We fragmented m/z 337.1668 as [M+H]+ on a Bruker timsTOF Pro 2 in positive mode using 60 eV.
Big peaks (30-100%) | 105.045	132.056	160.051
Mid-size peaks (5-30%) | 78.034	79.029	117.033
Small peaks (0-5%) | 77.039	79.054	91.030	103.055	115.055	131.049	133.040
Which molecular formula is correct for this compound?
C19H20N4O2
What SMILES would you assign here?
CCOc1ccc(C2CC2NC(=O)c2c(C)nn3cccnc23)cc1
